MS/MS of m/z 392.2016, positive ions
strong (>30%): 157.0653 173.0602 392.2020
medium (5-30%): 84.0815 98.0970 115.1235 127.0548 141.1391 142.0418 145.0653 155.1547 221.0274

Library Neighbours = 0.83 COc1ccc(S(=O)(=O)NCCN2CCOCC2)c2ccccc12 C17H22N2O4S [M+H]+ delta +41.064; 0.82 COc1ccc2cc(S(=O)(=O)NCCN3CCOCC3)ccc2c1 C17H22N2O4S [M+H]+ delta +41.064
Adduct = [M+H]+
Neutral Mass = 391.1930
Candidate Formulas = C20H29N3O3S (+3.5 ppm), C10H31ClN9O3P (-8.4 ppm), C12H28F3N7O2S (-8.7 ppm); 73 CHNOPSFCl formulas within 10 ppm
Formula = C20H29N3O3S
Fragments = 221.0274 C11H9O3S+, 157.0653 C11H9O+, 155.1547 C9H19N2+, 145.0653 C10H9O+, 141.1391 C8H17N2+, 115.1235 C6H15N2+, 98.0970 C6H12N+, 84.0815 C5H10N+
Smiles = CCN1CCN(C(C)CNS(=O)(=O)c2ccc(OC)c3ccccc23)CC1
Instrument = Bruker timsTOF Pro 2
Collision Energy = stepped 20/40/60 eV
Ccs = 193.3
